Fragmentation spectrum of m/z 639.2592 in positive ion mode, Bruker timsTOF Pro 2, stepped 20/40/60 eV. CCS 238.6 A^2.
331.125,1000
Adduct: [2M+Na]+
Neutral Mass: 308.1348
Formula: C13H19F3N2O3
Rdbe: 4
